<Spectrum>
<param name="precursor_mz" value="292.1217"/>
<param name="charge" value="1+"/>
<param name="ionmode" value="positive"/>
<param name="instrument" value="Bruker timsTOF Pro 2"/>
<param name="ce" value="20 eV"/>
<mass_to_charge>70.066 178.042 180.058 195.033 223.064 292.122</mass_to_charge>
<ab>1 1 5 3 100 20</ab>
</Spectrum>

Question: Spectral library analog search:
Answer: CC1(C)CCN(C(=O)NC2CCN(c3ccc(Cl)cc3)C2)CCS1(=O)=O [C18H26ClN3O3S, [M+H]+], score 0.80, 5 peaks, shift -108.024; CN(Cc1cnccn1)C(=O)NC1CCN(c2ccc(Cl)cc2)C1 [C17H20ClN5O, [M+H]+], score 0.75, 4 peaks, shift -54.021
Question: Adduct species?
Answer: [M+H]+
Question: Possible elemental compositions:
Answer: C15H18ClN3O (+2.0 ppm), C7H16F3N5O4 (-3.5 ppm), C11H22N3O2PS (-9.0 ppm); 30 CHNOPSFCl formulas within 10 ppm
Question: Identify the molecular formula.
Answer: C15H18ClN3O
Question: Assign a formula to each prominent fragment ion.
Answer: 223.064 C11H12ClN2O+, 180.058 C10H11ClN+
Question: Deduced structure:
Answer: C=C1CN(C(=O)NC2CCN(c3ccc(Cl)cc3)C2)C1
